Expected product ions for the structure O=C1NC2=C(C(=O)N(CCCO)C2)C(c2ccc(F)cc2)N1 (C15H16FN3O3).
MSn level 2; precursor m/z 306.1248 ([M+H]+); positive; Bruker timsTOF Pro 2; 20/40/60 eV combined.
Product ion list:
[(133.0457 28); (164.0463 34); (210.0880 29); (217.0779 43); (245.1098 41); (260.0837 20); (288.1153 62); (306.1259 100)]
Ion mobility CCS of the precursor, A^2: 171.4
